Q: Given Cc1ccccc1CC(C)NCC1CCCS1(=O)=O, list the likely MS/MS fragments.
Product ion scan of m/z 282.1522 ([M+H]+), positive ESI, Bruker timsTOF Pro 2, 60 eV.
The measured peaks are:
- 77.039 : 25 "C6H5+"
- 79.055 : 23 "C6H7+"
- 91.055 : 3 "C7H7+"
- 103.055 : 17 "C8H7+"
- 105.071 : 100 "C8H9+"
Collision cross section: 163.2
